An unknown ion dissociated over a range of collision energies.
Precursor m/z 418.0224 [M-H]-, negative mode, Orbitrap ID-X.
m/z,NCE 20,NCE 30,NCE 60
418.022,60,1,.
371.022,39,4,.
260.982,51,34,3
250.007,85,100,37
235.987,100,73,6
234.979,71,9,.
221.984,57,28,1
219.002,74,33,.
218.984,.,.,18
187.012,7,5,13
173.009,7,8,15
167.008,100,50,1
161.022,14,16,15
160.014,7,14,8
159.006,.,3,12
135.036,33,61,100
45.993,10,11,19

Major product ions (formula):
371.022 C14H7F4N4O2S-; 167.008 C7H4FN2S-; 45.993 NO2-
Write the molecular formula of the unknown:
C14H9F4N5O4S
Give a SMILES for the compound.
c1(C(F)(F)F)cc([N+](=O)[O-])c(NNC(=S)Nc2ccc(F)cc2)c([N+](=O)[O-])c1
